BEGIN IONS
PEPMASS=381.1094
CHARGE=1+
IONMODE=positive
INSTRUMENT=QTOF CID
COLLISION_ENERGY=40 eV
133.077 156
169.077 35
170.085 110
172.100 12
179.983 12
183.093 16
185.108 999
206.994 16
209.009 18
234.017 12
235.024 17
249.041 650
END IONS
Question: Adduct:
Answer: [M+H]+
Question: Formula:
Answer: C18H16ClF3N4
Question: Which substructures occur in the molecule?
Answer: benzene ring; pyridine; pyrrolidine; imidazole; trifluoromethyl; aryl chloride
Question: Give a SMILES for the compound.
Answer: Cn1c(C2CCCN2c2ncc(C(F)(F)F)cc2Cl)nc2ccccc21
